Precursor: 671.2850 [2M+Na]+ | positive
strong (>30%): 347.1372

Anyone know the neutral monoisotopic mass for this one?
324.1474
Formula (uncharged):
C19H20N2O3
For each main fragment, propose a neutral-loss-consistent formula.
347.1372 C19H20N2NaO3+
Rings/DBs:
11
Instrument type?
Bruker timsTOF Pro 2
Collision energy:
20 eV
Collision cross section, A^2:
249.8
